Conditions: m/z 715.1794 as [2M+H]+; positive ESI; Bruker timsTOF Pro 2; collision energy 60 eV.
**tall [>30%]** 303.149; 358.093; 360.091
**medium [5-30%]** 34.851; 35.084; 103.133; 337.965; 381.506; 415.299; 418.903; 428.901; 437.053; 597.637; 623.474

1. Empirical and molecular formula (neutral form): C16H15ClF3N3O
2. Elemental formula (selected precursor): C32H31Cl2F6N6O2+
3. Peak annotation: 358.093 C16H16ClF3N3O+
